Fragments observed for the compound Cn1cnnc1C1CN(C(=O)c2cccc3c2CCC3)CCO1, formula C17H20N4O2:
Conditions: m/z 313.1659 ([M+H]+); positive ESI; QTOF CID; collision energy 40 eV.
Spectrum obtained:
>30%: 145.066 [C10H9O+],117.071 [C9H9+] | 5-30%: 115.055 [C9H7+] | <5%: 91.055 [C7H7+]
